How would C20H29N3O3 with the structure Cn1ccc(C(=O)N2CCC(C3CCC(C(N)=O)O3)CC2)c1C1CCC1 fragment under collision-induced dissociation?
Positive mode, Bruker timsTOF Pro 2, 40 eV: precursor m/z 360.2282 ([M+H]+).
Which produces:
# big peaks
134.0606; 162.0919
# mid-size peaks
86.0608
# small peaks
119.0860; 134.0971; 152.1079; 154.1231; 180.1027
CCS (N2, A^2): 183.5
